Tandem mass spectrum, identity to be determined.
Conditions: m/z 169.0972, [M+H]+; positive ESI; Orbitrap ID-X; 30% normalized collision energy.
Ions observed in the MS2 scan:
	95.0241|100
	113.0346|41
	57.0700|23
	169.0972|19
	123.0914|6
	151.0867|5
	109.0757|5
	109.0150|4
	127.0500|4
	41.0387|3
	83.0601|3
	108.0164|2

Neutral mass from [M+H]+: 169.0972 - 1.0073 = 168.0899 Da.
The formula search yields C8H12N2O2 as the only fit within 5 ppm (error +0.3 ppm; RDBE 4).
Observed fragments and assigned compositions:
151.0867 C8H11N2O+, loss of water (H2O)
127.0500 C5H7N2O2+, loss of C3H6
123.0914 C7H11N2+, loss of formic acid (or H2O + CO) (CH2O2)
113.0346 C4H5N2O2+, loss of C4H8
109.0757 C6H9N2+, loss of C2H4O2
109.0150 C5H3NO2+, loss of C3H10N
95.0241 C4H3N2O+, loss of C4H10O
57.0700 C4H9+, loss of C4H4N2O2; butyl cation
41.0387 C3H5+, loss of C5H8N2O2
Fragment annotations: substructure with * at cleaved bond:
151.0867 *C(=O)c1ccn(C(C)CC)n1
127.0500 *C(*)n1ccc(C(=O)O)n1
123.0914 *c1ccn(C(C)CC)n1
113.0346 *n1ccc(C(=O)O)n1
The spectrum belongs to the C8H12N2O2 compound CCC(C)n1ccc(C(=O)O)n1.
